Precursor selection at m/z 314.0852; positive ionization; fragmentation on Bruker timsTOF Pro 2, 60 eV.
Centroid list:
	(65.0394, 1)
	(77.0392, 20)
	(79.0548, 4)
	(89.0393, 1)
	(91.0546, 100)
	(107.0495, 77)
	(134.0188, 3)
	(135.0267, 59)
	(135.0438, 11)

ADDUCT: [M+H]+
FORMULA: C17H15NO3S
SMILES: O=C(O)c1ccc(CNC(=O)C2CSc3ccccc32)cc1
